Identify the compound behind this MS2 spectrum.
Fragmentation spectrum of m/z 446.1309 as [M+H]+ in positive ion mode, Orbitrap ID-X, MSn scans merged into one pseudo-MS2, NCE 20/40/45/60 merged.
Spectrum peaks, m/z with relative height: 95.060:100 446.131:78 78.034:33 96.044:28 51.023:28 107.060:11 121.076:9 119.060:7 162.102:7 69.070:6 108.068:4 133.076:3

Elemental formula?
C20H23N5O3S2
Proposed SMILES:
O=S(=O)(c1cc(-c2noc(C3CCCC3)n2)cs1)N1CCN(c2ccccn2)CC1
So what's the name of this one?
1-{[4-(5-CYCLOPENTYL-1,2,4-OXADIAZOL-3-YL)THIOPHEN-2-YL]SULFONYL}-4-(PYRIDIN-2-YL)PIPERAZINE
